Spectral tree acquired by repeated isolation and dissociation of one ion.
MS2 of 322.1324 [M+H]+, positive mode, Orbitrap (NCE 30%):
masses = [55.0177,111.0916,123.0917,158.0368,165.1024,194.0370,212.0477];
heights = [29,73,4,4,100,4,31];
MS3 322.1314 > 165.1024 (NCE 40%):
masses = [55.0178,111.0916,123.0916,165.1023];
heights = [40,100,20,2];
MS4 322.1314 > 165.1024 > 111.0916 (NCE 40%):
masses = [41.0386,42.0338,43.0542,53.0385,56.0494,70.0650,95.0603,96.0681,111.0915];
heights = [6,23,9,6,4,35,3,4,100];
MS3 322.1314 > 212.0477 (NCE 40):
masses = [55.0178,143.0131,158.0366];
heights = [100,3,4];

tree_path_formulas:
C16H21ClN3O2+ -(C7H8ClNO)-> C9H13N2O+ -(C3H2O)-> C6H11N2+
C16H21ClN3O2+ -(C6H10N2)-> C10H11ClNO2+
FORMULA	C16H20ClN3O2
SMILES	COc1ccc(Cl)cc1NC(=O)CCn1nc(C)c(C)c1C
